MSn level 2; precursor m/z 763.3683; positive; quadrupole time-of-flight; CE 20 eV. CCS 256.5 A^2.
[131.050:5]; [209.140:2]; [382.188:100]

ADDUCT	[2M+H]+
FORMULA	C20H23N5O3
SMILES	Cn1c(C2C(C3CC3)CCN2C(=O)NCc2cc3ccccc3o2)n[nH]c1=O
